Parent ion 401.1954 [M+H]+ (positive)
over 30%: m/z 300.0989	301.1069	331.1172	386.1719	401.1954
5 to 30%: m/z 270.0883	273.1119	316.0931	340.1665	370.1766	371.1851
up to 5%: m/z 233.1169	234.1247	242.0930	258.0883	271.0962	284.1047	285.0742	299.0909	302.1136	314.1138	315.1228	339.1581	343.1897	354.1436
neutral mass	400.1886
formula	C23H28O6
fragments	331.1172 C18H19O6+, 301.1069 C17H17O5+, 300.0989 C17H16O5+
rdbe	10
class	Tannins / Hydrolyzable tannins
np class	Shikimates and Phenylpropanoids; Lignans; Dibenzocyclooctadienes lignans
name	Schisandrin B
smiles	COc1cc2c(c(OC)c1OC)-c1c(cc3c(c1OC)OCO3)CC(C)C(C)C2
main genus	Schisandra
instrument	Orbitrap ID-X
collision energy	NCE 30
